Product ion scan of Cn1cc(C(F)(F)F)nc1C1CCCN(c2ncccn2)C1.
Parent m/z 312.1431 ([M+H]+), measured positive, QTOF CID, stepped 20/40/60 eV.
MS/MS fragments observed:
108.0563	3	C5H6N3+
122.0725	5	C6H8N3+
148.0885	5	C8H10N3+
162.1037	7	C9H12N3+
163.0533	6
177.0726	3
183.0737	3	C9H9F2N2+
197.0894	4	C10H11F2N2+
201.0649	6	C9H8F3N2+
202.0721	4	C9H9F3N2+
203.0798	7	C9H10F3N2+
217.0958	23	C10H12F3N2+
252.1255	6	C14H14N5+
272.1315	9	C14H15FN5+
292.1380	5	C14H16F2N5+
312.1447	100	C14H17F3N5+
Ion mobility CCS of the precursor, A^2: 159.9
